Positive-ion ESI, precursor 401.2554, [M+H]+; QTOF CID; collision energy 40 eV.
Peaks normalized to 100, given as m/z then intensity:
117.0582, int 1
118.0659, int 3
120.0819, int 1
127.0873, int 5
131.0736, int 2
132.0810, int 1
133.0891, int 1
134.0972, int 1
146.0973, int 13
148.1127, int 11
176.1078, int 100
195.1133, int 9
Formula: C22H32N4O3
Name: 1-(1-cyclopropanecarbonylpiperidin-4-yl)-3-methyl-3-{[2-(morpholin-4-yl)phenyl]methyl}urea
Smiles: CN(Cc1ccccc1N1CCOCC1)C(=O)NC1CCN(C(=O)C2CC2)CC1
